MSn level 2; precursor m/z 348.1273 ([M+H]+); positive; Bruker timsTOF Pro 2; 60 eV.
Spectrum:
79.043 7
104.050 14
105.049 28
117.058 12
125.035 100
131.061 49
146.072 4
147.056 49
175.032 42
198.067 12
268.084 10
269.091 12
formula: C16H15F2N5O2
smiles: Cn1nc(-c2nc(C3(c4ccncc4)CCC3)no2)cc1OC(F)F
